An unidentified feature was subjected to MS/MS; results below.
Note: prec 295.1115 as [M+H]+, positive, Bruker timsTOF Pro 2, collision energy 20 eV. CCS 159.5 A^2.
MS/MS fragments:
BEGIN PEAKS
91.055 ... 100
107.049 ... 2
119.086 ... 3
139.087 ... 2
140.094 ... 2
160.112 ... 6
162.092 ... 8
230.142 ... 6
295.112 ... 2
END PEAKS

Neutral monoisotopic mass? 294.1038. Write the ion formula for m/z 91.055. C7H7+. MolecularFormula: C14H18N2O3S. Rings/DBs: 7. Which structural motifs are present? benzene ring. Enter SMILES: CC(C)c1noc(C(C)S(=O)(=O)Cc2ccccc2)n1. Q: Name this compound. 5-(1-phenylmethanesulfonylethyl)-3-(propan-2-yl)-1,2,4-oxadiazole.
